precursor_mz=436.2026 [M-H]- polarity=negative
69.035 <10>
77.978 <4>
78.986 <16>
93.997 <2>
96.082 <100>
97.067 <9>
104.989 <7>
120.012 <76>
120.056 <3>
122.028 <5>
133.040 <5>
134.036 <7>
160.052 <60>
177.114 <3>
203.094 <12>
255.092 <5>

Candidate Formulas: C20H31N5O4S (+0.5 ppm), C16H34ClF2N3O6 (-1.2 ppm), C16H33F2NO10 (+6.0 ppm), C15H28F5N5O4 (+8.5 ppm); 117 CHNOPSFCl formulas within 10 ppm
Formula: C20H31N5O4S
Smiles: CS(=O)(=O)N1CCN(c2ccc(NC(=O)N3CCOCC(C4CCC4)C3)cn2)CC1
Name: 6-cyclobutyl-N-[6-(4-methanesulfonylpiperazin-1-yl)pyridin-3-yl]-1,4-oxazepane-4-carboxamide
Instrument: Bruker timsTOF Pro 2
Collision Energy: 60 eV
Ccs: 217.2
